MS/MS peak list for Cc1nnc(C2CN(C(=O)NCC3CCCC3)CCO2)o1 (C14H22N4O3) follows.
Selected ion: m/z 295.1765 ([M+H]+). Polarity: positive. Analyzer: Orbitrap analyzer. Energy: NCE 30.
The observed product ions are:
170.0924 100 C7H12N3O2+
168.0768 8 C7H10N3O2+
141.0658 10 C6H9N2O2+
128.0816 2 C5H10N3O+
99.0550 4 C4H7N2O+
86.0597 13 C4H8NO+
85.0394 3 C3H5N2O+
72.0441 5 C3H6NO+
